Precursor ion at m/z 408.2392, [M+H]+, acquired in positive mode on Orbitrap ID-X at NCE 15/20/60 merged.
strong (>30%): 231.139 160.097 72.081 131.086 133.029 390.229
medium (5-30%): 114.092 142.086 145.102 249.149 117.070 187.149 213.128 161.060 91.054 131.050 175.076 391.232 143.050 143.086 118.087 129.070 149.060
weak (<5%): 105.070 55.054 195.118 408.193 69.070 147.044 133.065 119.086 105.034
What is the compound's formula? C22H33NO6
Classify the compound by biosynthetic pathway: Terpenoids; Sesquiterpenoids
Identify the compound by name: Berkedrimane B
Can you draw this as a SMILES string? CC(=O)NC(C(=O)OC1CCC(C)(C)C2CC=C3C(=O)OCC3(O)C12C)C(C)C
